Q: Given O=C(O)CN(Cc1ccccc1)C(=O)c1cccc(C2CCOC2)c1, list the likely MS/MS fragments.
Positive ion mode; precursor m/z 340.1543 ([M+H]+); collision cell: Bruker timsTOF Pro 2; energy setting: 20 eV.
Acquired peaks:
Small peaks (≤ 5 %): 120.0815 [C8H10N+] / 145.0653 [C10H9O+] / 173.0602 [C11H9O2+] / 340.1533 [C20H22NO4+]
Mid-size peaks (5–30 %): 248.0922 [C13H14NO4+]
Big peaks (> 30 %): 91.0546 [C7H7+] / 175.0759 [C11H11O2+]
